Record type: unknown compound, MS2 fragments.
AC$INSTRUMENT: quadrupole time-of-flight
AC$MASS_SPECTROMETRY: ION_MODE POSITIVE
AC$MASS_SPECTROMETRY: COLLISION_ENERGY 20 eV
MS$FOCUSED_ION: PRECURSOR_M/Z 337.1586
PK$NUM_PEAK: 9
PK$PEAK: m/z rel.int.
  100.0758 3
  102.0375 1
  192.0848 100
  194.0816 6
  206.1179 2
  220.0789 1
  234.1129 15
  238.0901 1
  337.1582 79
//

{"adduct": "[M+H]+", "formula": "C17H24N2O3S", "smiles": "CCCNC(=O)COC(=O)C(c1ccccc1)N1CCSCC1"}
